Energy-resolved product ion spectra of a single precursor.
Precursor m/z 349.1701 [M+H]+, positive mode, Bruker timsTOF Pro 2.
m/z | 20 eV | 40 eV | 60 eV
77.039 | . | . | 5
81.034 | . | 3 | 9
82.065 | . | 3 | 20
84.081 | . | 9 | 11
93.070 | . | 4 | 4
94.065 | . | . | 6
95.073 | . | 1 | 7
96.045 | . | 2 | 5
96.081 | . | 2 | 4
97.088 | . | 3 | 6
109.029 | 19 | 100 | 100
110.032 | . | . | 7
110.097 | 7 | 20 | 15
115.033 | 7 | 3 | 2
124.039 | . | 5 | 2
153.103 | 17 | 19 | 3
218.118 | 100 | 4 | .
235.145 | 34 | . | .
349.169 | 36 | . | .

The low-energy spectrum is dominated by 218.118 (C13H16NO2+), the high-energy spectrum by 109.029 (C6H5O2+).
- Exercise: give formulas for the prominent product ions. 235.145 C13H19N2O2+, 218.118 C13H16NO2+, 153.103 C8H13N2O+, 110.097 C7H12N+, 109.029 C6H5O2+, 84.081 C5H10N+, 82.065 C5H8N+
- From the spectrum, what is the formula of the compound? C17H24N4O2S
- Write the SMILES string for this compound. c1cc(CSc2nccn2C)oc1C(=O)N1CCCC(C(C)N)C1
